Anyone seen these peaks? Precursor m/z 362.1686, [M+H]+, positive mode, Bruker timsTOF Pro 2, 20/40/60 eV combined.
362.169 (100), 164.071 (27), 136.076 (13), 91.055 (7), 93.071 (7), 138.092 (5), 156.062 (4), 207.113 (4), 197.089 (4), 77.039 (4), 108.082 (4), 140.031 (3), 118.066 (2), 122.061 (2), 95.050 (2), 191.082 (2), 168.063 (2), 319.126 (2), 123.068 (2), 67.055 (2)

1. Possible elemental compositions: C20H25FNO2P (+1.7 ppm), C19H21F2N3O2 (+3.2 ppm), C16H25F2N3O2S (-6.2 ppm), C14H30ClFNO4P (+7.8 ppm), C13H26F3N3O3S (-9.3 ppm); 67 CHNOPSFCl formulas within 10 ppm
2. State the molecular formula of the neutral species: C19H21F2N3O2
3. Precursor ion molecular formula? C19H22F2N3O2+
4. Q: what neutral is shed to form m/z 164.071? C10H12F2N2
5. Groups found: amide, aniline nitrogen, benzene ring, pyridine, piperazine, aryl fluoride
6. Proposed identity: 4-[4-(2,5-difluorophenyl)piperazine-1-carbonyl]-6-(propan-2-yl)pyridin-2-ol
7. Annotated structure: c1c(F)ccc(F)c1N1CCN(C(=O)c2cc(O)nc(C(C)C)c2)CC1
